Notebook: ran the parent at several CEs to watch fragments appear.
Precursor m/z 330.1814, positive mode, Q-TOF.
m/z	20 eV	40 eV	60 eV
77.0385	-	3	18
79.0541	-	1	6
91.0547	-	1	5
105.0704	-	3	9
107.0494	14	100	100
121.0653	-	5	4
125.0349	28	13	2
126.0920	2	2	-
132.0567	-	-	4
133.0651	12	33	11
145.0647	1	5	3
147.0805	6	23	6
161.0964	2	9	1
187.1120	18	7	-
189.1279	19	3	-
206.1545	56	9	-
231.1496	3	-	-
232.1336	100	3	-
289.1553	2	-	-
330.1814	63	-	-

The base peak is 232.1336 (C14H18NO2+) when the collision energy is low and 107.0494 (C7H7O+) when it is high.
ADDUCT: [M+H]+
FRAGMENTS: 232.1336 C14H18NO2+, 206.1545 C13H20NO+, 189.1279 C13H17O+, 187.1120 C13H15O+, 147.0805 C10H11O+, 133.0651 C9H9O+, 125.0349 C5H5N2O2+, 107.0494 C7H7O+
FORMULA: C18H23N3O3
SMILES: Cc1cc(NC(=O)N2CCC(CCc3ccc(O)cc3)CC2)on1
